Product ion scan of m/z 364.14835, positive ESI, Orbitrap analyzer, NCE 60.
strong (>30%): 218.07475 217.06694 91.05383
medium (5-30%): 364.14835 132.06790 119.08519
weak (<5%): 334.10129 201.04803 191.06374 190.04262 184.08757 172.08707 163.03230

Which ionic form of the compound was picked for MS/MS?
[M+H]+
Candidate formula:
C21H21N3OS
Connectivity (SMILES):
CCC(C(=O)Nc1cccc(-c2cn3c(n2)SCC3)c1)c1ccccc1
